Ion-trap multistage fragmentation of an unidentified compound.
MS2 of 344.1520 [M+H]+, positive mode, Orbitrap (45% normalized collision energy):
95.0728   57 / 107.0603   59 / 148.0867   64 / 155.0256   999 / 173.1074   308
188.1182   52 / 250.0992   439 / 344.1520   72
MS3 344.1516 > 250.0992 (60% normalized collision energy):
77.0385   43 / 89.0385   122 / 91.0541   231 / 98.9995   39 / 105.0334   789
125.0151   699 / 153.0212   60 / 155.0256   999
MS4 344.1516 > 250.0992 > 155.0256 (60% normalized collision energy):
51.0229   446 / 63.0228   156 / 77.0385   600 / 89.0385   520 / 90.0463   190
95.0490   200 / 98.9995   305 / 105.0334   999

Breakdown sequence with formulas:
C19H23ClN3O+ -(C5H6N2)-> C14H17ClNO+ -(C6H9N)-> C8H8ClO+
formula	C19H22ClN3O
smiles	COc1cccc(CN2CCC3CN(c4ccccn4)CC32)c1Cl
